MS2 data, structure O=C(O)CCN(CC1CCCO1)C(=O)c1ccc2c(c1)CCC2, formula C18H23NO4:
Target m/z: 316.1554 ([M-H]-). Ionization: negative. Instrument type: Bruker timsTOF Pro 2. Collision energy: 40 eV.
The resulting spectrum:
msms = [(117.071, 13), (160.077, 99), (186.093, 5), (202.087, 3), (214.124, 2), (216.139, 5), (226.124, 12), (244.135, 100)]
CCS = 184.7
